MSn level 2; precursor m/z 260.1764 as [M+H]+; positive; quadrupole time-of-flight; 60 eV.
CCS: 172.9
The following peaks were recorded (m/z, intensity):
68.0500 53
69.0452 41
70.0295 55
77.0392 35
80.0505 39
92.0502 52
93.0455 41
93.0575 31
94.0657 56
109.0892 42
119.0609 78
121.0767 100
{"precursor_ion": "C15H22N3O+", "fragments": "121.0767 C7H9N2+, 119.0609 C7H7N2+, 94.0657 C6H8N+, 70.0295 C3H4NO+, 68.0500 C4H6N+", "formula": "C15H21N3O", "rdbe": "7", "smiles": "CC1(C)CCCC1NC(=O)c1cnc(C2CC2)nc1"}
